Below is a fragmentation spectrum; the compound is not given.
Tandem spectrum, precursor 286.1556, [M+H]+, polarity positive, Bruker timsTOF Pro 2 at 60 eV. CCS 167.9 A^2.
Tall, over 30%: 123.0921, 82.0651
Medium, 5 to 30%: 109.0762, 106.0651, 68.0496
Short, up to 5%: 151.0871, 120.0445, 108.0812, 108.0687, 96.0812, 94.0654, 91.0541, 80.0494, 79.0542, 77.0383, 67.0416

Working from [M+H]+: M = 286.1556 - 1.0073 = 285.1483 Da.
21 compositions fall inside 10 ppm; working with C16H19N3O2 (+2.1 ppm; RDBE 9).
Peak-by-peak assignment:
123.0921 C7H11N2+, loss of C9H9NO2
109.0762 C6H9N2+, loss of C10H11NO2
106.0651 C7H8N+, loss of C9H12N2O2
94.0654 C6H8N+, loss of C10H12N2O2
80.0494 C5H6N+, loss of C11H14N2O2
68.0496 C4H6N+, loss of C12H14N2O2
67.0416 C4H5N+, loss of C12H15N2O2
Formula C16H19N3O2 - structure Cc1nn(C)c(C)c1CC(=O)N1CCOc2ccccc21.
